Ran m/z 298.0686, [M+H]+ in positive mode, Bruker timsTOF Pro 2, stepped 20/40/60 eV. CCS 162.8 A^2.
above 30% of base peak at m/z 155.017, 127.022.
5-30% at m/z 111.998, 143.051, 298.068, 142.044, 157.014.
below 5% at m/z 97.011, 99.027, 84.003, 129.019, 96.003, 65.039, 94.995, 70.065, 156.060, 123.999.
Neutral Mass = 297.0606
Precursor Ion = C12H16N3O2S2+
Fragments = 155.017 C7H7O2S+, 142.044 C5H8N3S+, 127.022 C6H7OS+, 99.027 C5H7S+, 97.011 C5H5S+, 84.003 C4H4S+
Formula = C12H15N3O2S2
Rdbe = 7
Groups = ester, methoxy, thioether, thiophene
Smiles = CCc1nnc(SCc2ccc(C(=O)OC)s2)n1C
